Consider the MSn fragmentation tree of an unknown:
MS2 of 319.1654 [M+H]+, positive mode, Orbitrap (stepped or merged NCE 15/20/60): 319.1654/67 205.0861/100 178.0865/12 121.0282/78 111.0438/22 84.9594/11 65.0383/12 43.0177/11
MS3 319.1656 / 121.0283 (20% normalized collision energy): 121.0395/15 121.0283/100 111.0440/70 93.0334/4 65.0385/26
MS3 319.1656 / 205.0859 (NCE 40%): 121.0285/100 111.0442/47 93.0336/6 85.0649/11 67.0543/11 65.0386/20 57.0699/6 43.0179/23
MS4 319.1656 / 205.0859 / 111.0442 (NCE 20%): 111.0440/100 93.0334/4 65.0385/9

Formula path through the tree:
C17H23N2O4+, minus C10H18N2O2 gives C7H5O2+
C17H23N2O4+, minus C5H10N2O gives C12H13O3+
Q: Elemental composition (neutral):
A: C17H22N2O4
Q: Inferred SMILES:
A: CN1CCN(C(=O)c2cccc(OCC3CCCO3)c2)CC1=O
